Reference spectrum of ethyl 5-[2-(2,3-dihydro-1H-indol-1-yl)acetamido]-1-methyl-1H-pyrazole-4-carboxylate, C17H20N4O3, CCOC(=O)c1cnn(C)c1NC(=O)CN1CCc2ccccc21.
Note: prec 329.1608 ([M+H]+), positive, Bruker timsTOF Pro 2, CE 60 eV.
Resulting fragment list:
77.039 8 C6H5+
79.054 5 C6H7+
89.038 2 C7H5+
90.046 3 C7H6+
91.054 5 C7H7+
103.054 7 C8H7+
105.070 14 C8H9+
115.054 19 C9H7+
117.058 59 C8H7N+
118.065 30 C8H8N+
119.073 15 C8H9N+
130.065 20 C9H8N+
131.073 10 C9H9N+
132.081 100 C9H10N+
Collision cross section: 176.7
